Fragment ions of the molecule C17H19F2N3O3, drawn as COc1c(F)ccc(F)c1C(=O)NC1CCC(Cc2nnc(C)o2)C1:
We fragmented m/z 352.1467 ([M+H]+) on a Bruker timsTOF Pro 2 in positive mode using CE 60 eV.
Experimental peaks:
major: [156.0021 171.0257]
moderate: [95.0294 100.0122 128.0074]
minor: [113.0201 115.0356 143.0308]
CCS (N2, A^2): 172.8
